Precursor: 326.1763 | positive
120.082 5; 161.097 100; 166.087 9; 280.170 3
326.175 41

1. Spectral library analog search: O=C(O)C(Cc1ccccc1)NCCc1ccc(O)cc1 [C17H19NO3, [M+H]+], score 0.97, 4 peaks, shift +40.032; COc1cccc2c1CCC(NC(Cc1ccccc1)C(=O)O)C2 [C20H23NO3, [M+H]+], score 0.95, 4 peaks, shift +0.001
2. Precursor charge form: [M+H]+
3. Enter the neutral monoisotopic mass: 325.1678
4. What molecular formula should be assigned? C20H23NO3
5. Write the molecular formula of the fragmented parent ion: C20H24NO3+
6. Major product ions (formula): 166.087 C9H12NO2+; 161.097 C11H13O+; 120.082 C8H10N+
7. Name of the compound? (2R)-2-[(7-methoxy-1,2,3,4-tetrahydronaphthalen-2-yl)amino]-3-phenylpropanoic acid
8. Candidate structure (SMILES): COc1ccc2c(c1)CC(NC(Cc1ccccc1)C(=O)O)CC2
9. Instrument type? Bruker timsTOF Pro 2
10. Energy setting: 20 eV
